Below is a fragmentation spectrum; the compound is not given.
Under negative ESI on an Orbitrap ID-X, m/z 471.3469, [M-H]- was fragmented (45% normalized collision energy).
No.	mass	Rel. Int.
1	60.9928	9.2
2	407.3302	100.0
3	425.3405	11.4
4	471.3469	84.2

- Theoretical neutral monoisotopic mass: 472.3553
- Parent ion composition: C30H47O4-
- Formula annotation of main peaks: 425.3405 C29H45O2-, 407.3302 C29H43O-
- Can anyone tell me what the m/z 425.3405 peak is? C29H45O2-
- What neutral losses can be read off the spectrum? CH2O2 (formic acid (or H2O + CO)) to 425.3405
- Which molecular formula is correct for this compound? C30H48O4
- Rings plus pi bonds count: 7
- Compound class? Prenol lipids / Triterpenoids
- npclassifier: Terpenoids > Triterpenoids > Oleanane triterpenoids
- Identify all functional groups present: carboxylic acid, alcohol
- Identify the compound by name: Echinocystic acid
- Give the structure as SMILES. CC1(C)CCC2(C(=O)O)C(O)CC3(C)C(=CCC4C5(C)CCC(O)C(C)(C)C5CCC43C)C2C1
- Where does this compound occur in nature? Eclipta prostrata, Eclipta alba, among others
